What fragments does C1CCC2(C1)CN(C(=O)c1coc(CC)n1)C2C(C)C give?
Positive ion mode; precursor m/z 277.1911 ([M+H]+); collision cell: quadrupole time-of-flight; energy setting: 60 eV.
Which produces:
strong, 30-100%: 124.0405 [C6H6NO2+], 96.0456 [C5H6NO+]
medium, 5-30%: 95.0866 [C7H11+], 81.0713 [C6H9+], 79.0557 [C6H7+]
weak, 0-5%: 142.0508 [C9H6N2+], 93.0712 [C7H9+], 91.0554 [C7H7+], 77.0403 [C6H5+]
CCS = 166.7
